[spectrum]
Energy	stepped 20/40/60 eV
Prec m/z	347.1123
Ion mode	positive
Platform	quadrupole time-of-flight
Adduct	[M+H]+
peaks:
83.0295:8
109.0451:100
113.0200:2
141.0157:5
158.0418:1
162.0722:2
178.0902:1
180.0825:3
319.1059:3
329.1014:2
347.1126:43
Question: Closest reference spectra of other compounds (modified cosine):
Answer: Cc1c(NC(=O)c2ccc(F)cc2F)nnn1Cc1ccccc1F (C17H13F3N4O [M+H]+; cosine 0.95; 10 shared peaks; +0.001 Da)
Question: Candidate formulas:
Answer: C17H13F3N4O (+2.5 ppm), C13H27ClO4S2 (+3.2 ppm), C16H24Cl2N2S (+3.8 ppm), C13H28Cl2N2S2 (-6.0 ppm), C14H22N2O4S2 (+8.4 ppm); 90 CHNOPSFCl formulas within 10 ppm
Question: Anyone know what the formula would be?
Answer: C17H13F3N4O
Question: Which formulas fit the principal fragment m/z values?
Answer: 141.0157 C7H3F2O+, 109.0451 C7H6F+
Question: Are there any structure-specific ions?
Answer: 109.0451 = fluorobenzyl
Question: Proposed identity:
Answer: 3,5-difluoro-N-{1-[(2-fluorophenyl)methyl]-5-methyl-1H-1,2,3-triazol-4-yl}benzamide
Question: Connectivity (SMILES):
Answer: Cc1c(NC(=O)c2cc(F)cc(F)c2)nnn1Cc1ccccc1F
